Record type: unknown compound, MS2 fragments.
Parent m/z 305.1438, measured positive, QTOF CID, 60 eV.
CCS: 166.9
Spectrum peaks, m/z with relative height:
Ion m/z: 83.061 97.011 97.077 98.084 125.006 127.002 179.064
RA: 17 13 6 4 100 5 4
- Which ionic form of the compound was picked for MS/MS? [M+H]+
- What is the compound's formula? C15H20N4OS
- Propose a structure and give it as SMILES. Cc1ccsc1C(=O)N1CCN(C)C(c2nccn2C)C1
